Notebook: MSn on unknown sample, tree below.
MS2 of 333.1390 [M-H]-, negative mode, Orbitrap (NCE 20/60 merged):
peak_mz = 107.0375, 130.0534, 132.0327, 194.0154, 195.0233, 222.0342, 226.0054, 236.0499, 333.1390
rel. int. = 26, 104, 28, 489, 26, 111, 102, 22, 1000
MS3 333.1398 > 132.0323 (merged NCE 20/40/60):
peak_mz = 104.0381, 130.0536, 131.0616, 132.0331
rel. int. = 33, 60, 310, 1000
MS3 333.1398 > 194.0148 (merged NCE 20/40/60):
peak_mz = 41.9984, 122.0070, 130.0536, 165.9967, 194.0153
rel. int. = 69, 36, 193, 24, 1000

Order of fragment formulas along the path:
C16H21N4O2S- -(C8H15N2)-> C8H6N2O2S-
FORMULA	C16H22N4O2S
SMILES	O=S1(=O)N=C(CN2CCN(CC3CC3)CC2)Nc2ccccc21
